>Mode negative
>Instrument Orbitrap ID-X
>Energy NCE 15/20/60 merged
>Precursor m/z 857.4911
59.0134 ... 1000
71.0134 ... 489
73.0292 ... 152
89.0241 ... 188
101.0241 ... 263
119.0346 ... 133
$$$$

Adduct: [M+HCOO]-
Formula: C43H72O14
Smiles: COC1C=C2C(CCC(OC3OC(CO)C(O)C(O)C3O)C2(C)C)C2(C)CCC3(C)C(C(C)C(O)C(C=C(C)C)OC4OC(CO)C(O)C(O)C4O)CCC3(C)C12
Name: Karaviloside V
Main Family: Cucurbitaceae
